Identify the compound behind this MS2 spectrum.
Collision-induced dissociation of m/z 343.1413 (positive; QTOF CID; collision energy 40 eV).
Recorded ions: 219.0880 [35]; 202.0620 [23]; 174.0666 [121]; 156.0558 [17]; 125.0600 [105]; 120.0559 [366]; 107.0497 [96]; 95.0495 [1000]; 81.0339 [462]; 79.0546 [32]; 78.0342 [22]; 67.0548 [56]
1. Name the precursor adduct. [M+H]+
2. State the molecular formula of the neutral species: C17H18N4O4
3. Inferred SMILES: O=C(CCc1nc(-c2ccccn2)no1)NC(CCO)c1ccco1
